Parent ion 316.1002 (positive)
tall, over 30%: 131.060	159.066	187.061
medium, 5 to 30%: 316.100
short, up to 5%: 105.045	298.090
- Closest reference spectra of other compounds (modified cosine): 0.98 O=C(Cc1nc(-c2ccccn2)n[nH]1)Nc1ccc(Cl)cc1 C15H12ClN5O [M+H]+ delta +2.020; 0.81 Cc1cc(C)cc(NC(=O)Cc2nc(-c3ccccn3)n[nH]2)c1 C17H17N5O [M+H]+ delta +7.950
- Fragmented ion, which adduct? [M+H]+
- Neutral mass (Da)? 315.0932
- Best-fit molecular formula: C15H11F2N5O
- Top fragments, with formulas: 187.061 C9H7N4O+; 159.066 C8H7N4+
- Proposed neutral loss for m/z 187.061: C6H5F2N
- Structural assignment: c1(F)ccc(F)cc1NC(=O)Cc1nc(-c2ccccn2)n[nH]1
- Common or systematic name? N-(2,5-DIFLUOROPHENYL)-2-[3-(PYRIDIN-2-YL)-1H-1,2,4-TRIAZOL-5-YL]ACETAMIDE
- Which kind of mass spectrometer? Orbitrap ID-X
- Energy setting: NCE 30
